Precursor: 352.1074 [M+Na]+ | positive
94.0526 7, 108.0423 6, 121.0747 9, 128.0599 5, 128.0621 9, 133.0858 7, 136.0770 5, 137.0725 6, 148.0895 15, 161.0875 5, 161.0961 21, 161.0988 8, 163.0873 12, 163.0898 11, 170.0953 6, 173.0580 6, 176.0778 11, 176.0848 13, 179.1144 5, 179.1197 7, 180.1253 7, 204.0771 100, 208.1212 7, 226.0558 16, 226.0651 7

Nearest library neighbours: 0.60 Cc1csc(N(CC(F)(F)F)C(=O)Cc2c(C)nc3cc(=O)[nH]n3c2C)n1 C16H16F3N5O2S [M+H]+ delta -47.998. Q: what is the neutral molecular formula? C17H16FN3O3. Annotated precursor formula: C17H16FN3NaO3+. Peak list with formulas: 204.0771 C10H10N3O2+; 176.0848 C9H12FNNa+; 176.0778 C7H11N3NaO+; 94.0526 C5H6N2+. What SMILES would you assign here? Cc1ccc(F)c(OCC(=O)N2CC(=O)Nc3c(C)ccnc32)c1. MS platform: Bruker timsTOF Pro 2. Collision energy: 40 eV. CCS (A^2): 186.9.
